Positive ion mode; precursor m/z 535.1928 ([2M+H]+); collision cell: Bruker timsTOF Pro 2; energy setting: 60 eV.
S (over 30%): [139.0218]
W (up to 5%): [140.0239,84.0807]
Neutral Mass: 267.0929
Precursor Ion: C26H35N2O6S2+
Fragments: 139.0218 C7H7OS+
Diagnostic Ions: 84.0807 = tetrahydropyridinium (piperidine type)
Formula: C13H17NO3S
Rdbe: 6
Groups: carboxylic acid; amide; piperidine; thiophene
Smiles: Cc1cc(C(=O)N2CCCCC2C(=O)O)sc1C
